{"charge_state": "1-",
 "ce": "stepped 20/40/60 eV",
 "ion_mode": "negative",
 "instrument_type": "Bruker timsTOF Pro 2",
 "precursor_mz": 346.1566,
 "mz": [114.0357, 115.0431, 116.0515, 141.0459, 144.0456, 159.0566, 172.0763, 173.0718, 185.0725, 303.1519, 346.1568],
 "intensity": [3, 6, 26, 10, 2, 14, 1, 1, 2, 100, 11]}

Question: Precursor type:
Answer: [M-H]-
Question: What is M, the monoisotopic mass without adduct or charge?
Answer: 347.1634
Question: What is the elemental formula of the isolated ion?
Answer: C21H20N3O2-
Question: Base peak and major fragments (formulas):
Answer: 303.1519 C20H19N2O-; 159.0566 C9H7N2O-; 141.0459 C9H5N2-; 116.0515 C8H6N-; 115.0431 C8H5N-; 114.0357 C8H4N-
Question: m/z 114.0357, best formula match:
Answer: C8H4N-
Question: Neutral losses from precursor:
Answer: CHNO (isocyanic acid) to 303.1519
Question: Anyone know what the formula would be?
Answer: C21H21N3O2
Question: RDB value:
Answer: 13
Question: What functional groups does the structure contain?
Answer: amide; benzene ring; indole; piperidine
Question: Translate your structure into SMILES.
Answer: NC(=O)C1(c2ccccc2)CCN(C(=O)c2cccc3cc[nH]c23)CC1
